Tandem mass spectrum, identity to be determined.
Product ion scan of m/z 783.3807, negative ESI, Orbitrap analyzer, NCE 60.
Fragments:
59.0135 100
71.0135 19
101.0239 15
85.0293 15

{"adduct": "[M+HCOO]-", "neutral_mass": "738.3827", "precursor_ion": "C39H59O16-", "fragments": "101.0239 C4H5O3-, 85.0293 C4H5O2-, 71.0135 C3H3O2-, 59.0135 C2H3O2-", "diagnostic_ions": "59.0135 = acetate or sugar cross-ring ion", "formula": "C38H58O14", "rdbe": "10", "class": "Steroid lactones", "np_class": "Terpenoids > Steroids > Cardenolides", "groups": "ester, lactone, alcohol, methoxy, glycoside, steroid-type tetracycle", "smiles": "COC1CC(OC2CCC3(C)C(CCC4C3CCC3(C)C(C5=CC(=O)OC5)C(OC(C)=O)CC43O)C2)OC(C)C1OC1OC(CO)C(O)C(O)C1O", "name": "Urechitoxin"}
